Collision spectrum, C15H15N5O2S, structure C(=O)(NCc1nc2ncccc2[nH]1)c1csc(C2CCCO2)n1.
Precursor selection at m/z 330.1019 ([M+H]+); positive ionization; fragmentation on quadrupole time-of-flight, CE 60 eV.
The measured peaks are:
m/z,Height,assignment
71.050,9,C4H7O+
76.019,4,
78.035,21,
103.030,26,C6H3N2+
105.045,49,
111.986,3,C4H2NOS+
120.057,4,C6H6N3+
132.057,100,C7H6N3+
147.068,4,C7H7N4+
148.075,3,
182.028,13,C8H8NO2S+
Collision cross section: 184.0
